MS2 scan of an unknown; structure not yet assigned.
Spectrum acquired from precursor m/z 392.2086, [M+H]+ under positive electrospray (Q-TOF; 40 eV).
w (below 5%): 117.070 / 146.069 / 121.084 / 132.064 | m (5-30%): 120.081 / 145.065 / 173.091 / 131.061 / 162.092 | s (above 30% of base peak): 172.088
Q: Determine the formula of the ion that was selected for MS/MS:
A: C22H26N5O2+
Q: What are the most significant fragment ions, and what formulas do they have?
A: 172.088 C10H10N3+; 145.065 C10H9O+; 120.081 C8H10N+
Q: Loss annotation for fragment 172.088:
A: C12H16N2O2
Q: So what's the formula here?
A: C22H25N5O2
Q: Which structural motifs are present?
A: amide; benzene ring
Q: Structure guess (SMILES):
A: CC(=O)NC(CC(=O)NC(c1ccccc1)c1n[nH]c(C)n1)c1ccc(C)cc1
Q: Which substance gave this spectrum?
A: 3-acetamido-N-[(5-methyl-1H-1,2,4-triazol-3-yl)(phenyl)methyl]-3-(4-methylphenyl)propanamide
